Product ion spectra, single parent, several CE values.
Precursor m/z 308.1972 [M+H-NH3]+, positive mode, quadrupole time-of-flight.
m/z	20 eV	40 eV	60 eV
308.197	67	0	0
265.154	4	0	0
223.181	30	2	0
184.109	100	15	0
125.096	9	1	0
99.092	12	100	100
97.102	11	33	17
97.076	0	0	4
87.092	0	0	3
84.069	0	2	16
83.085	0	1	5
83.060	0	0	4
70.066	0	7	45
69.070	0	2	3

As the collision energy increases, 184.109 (C8H14N3O2+) gives way to 99.092 (C5H11N2+) as the dominant ion.
fragments	223.181 C13H23N2O+, 184.109 C8H14N3O2+, 99.092 C5H11N2+, 97.102 C7H13+, 84.069 C4H8N2+, 70.066 C4H8N+
formula	C16H28N4O3
smiles	NC(=O)NC(=O)CCN1CCN(C(=O)CC2CCCCC2)CC1
name	{3-[4-(2-cyclohexylacetyl)piperazin-1-yl]propanoyl}urea
